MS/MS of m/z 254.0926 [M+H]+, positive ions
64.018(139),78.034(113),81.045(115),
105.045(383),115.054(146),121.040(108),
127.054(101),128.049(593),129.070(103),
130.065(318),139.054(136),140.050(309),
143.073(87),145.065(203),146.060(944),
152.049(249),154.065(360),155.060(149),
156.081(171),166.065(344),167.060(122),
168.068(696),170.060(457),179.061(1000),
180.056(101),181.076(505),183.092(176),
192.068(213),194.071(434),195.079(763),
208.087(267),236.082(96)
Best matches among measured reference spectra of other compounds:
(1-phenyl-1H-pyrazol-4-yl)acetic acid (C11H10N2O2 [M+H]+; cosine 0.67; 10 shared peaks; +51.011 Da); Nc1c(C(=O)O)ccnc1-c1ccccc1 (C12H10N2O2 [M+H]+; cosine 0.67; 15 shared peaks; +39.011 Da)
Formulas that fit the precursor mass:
C14H11N3O2 (+0.8 ppm), C11H15ClF3N (+3.2 ppm), C11H12FN3O3 (-3.7 ppm), C9H12ClN7 (+4.2 ppm); 8 CHNOPSFCl formulas within 5 ppm
Anyone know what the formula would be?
C14H11N3O2
Anyone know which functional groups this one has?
carboxylic acid; benzene ring; pyridine; pyrazole
Structure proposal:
OC(=O)c1nn(C)c2nccc(-c3ccccc3)c12
Instrument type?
Orbitrap ID-X
CE:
NCE 60
